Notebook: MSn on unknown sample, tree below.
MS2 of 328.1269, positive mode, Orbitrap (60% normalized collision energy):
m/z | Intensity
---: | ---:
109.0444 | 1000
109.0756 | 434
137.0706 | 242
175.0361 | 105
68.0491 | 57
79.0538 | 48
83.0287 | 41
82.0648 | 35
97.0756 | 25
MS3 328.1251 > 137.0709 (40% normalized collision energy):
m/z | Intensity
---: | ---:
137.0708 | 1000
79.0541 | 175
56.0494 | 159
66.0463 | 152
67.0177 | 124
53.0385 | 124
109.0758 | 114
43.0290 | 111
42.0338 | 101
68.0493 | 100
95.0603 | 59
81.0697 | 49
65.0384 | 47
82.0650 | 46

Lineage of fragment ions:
C15H17F3N3O2+ -(C8H8F3NO)-> C7H9N2O+
Question: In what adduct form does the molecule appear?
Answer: [M+H]+
Question: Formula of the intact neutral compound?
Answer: C15H16F3N3O2
Question: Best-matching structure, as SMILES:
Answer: c1ccc(OC(F)(F)F)c(CNC(=O)Cn2nc(C)cc2C)c1
